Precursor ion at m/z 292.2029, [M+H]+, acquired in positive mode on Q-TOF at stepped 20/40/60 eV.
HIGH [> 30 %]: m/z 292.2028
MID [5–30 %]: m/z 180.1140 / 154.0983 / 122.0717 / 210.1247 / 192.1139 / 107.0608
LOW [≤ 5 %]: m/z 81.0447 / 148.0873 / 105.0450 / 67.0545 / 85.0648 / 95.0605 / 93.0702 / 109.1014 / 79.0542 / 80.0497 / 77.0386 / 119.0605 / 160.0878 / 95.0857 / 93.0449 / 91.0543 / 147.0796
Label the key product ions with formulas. 210.1247 C10H16N3O2+, 192.1139 C10H14N3O+, 180.1140 C9H14N3O+, 154.0983 C7H12N3O+, 122.0717 C6H8N3+
Which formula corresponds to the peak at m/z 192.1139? C10H14N3O+
The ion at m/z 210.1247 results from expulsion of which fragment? C6H10
Q: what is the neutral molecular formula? C16H25N3O2
Molecular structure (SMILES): Cc1cc(NC2CCOC3(CCCC3)C2)nc(COC)n1
